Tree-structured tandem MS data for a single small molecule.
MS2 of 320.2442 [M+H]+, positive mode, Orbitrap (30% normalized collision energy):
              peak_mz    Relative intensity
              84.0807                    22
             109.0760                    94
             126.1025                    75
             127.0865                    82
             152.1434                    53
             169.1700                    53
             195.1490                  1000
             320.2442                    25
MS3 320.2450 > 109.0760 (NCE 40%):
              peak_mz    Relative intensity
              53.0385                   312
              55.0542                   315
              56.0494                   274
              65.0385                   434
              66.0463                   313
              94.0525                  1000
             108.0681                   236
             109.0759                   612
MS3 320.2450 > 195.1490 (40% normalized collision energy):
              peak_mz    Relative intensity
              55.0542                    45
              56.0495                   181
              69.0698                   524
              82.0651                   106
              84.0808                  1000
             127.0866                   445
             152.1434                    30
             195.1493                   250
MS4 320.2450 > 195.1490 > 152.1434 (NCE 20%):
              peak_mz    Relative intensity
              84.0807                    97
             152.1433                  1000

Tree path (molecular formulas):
C17H30N5O+ -(C11H21N3O)-> C6H9N2+
C17H30N5O+ -(C6H11N3)-> C11H19N2O+ -(CHNO)-> C10H18N+
Formula	C17H29N5O
Smiles	CCc1cc(CNC(=O)NC2CCN(C3CCCC3)CC2)[nH]n1
